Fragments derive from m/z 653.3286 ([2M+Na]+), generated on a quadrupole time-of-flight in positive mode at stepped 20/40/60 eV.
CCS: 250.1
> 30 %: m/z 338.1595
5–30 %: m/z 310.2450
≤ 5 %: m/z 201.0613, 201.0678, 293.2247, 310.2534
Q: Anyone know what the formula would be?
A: C16H21N5O2
Q: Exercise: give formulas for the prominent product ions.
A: 338.1595 C16H21N5NaO2+
Q: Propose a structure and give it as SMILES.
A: CC(NC(=O)Cn1ccccc1=O)c1nnc2n1CCCCC2
